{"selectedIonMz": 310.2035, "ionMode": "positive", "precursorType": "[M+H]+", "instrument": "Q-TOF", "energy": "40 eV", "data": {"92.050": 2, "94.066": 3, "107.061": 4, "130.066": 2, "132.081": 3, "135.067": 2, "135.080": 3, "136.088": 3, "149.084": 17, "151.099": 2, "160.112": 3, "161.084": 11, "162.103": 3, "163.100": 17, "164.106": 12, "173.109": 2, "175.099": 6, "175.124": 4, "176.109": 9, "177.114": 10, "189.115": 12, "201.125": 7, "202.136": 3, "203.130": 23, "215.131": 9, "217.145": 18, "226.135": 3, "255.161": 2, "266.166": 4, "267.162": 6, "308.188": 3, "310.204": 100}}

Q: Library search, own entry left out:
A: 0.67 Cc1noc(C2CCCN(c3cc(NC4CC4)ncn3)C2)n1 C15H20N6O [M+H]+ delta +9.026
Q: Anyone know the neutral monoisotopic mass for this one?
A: 309.1953
Q: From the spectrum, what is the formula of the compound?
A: C18H23N5
Q: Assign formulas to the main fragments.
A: 217.145 C12H17N4+; 203.130 C11H15N4+; 163.100 C8H11N4+
Q: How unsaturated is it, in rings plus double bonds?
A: 10
Q: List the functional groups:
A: pyridine; piperidine; pyrimidine
Q: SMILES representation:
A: c1cncc(CC2CCN(c3cc(NC4CC4)ncn3)CC2)c1
Q: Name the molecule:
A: N-cyclopropyl-6-{4-[(pyridin-3-yl)methyl]piperidin-1-yl}pyrimidin-4-amine
